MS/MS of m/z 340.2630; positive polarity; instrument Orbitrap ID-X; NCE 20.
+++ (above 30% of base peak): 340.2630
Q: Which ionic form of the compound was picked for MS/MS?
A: [M+H]+
Q: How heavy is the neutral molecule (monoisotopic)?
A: 339.2562
Q: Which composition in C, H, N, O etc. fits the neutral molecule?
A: C23H33NO
